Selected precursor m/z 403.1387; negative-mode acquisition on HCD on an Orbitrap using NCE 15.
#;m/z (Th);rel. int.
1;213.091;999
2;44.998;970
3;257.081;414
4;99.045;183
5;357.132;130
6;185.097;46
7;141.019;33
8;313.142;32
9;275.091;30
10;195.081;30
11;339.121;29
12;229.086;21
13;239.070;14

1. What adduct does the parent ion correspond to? [M+HCOO]-
2. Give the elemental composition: C20H22O6
3. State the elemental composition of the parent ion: C21H23O8-
4. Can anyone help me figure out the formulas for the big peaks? 357.132 C20H21O6-, 257.081 C15H13O4-, 213.091 C14H13O2-, 99.045 C5H7O2-, 44.998 CHO2-
5. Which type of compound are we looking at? Lipids and lipid-like molecules > Fatty Acyls > Fatty acid esters
6. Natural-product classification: Terpenoids > Sesquiterpenoids
7. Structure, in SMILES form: C=C1C(=O)OC2C3C(C)=CC(=O)C3=C(C)C(OC(=O)C(C)=CC)C(O)C12
8. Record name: Deoxypumilin
9. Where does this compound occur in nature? Blainvillea acmella
